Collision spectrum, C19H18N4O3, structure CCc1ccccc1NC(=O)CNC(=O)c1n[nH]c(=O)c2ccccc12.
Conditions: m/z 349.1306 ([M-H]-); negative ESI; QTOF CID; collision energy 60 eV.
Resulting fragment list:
177.1018	7
145.0419	100	C8H5N2O-
127.0284	5
120.0824	16	C8H10N-
117.0459	7	C7H5N2-
117.0332	3
116.0500	6	C8H6N-
102.0354	56	C7H4N-
Collision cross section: 184.2
